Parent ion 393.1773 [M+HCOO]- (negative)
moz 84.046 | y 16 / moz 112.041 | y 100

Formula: C17H24N4O4
Fragments: 112.041 C5H6NO2-, 84.046 C4H6NO-
Smiles: CNC(=O)C1CC(=O)N(C2CN(C(=O)c3nc(C(C)C)oc3C)C2)C1
Instrument: Bruker timsTOF Pro 2
Collision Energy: 20/40/60 eV combined
Ccs: 194.9
